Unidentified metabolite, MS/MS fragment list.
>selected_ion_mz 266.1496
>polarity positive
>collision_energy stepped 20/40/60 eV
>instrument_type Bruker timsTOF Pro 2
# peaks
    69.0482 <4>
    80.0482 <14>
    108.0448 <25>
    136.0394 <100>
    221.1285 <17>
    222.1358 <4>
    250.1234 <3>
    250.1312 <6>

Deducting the [M+H]+ adduct from the precursor gives 266.1496 - 1.0073 = 265.1423 Da.
At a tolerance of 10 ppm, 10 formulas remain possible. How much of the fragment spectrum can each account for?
C13H19N3O3 -1.2 ppm, 96%
C8H20ClN7O +2.0 ppm, 73%
C9H15N9O +8.9 ppm, 86%
Unlike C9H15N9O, C13H19N3O3 can explain m/z 221.1285, namely as C12H17N2O2+.
Highest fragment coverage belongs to C13H19N3O3, which deviates by -1.2 ppm and has RDBE 6.
Peak-by-peak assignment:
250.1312 C13H18N2O3+, loss of H2N
222.1358 C12H18N2O2+, loss of CH2NO
221.1285 C12H17N2O2+, loss of formamide (or NH3 + CO) (CH3NO)
136.0394 C7H6NO2+, loss of C6H14N2O
108.0448 C6H6NO+, loss of C7H14N2O2
80.0482 C5H6N+, loss of C8H14N2O3
Q: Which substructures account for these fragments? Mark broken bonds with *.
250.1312 *C(=O)CN(CCCC)C(=O)c1ccc(C)[nH]c1=O
222.1358 *CN(CCCC)C(=O)c1ccc(C)[nH]c1=O
221.1285 *CN(CCCC)C(=O)c1ccc(C)[nH]c1=O
136.0394 *C(=O)c1ccc(C)[nH]c1=O
Annotation: N(CCCC)(CC(N)=O)C(=O)c1ccc(C)[nH]c1=O, C13H19N3O3
